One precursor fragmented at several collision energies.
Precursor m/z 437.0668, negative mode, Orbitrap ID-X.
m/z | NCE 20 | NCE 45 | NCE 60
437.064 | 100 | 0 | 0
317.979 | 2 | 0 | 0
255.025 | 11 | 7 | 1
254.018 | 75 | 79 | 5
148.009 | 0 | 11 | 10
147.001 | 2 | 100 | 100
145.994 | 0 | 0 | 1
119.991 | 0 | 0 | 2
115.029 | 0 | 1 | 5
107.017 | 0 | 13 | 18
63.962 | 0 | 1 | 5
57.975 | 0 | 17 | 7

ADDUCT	[M-H]-
FORMULA	C19H22N2O4S3
CLASS	Sulfanilides
SMILES	CCCS(=O)(=O)c1nc2ccc(NS(=O)(=O)Cc3cc(C)ccc3C)cc2s1
NAME	1-(2,5-DIMETHYLPHENYL)-N-[2-(PROPANE-1-SULFONYL)-1,3-BENZOTHIAZOL-6-YL]METHANESULFONAMIDE
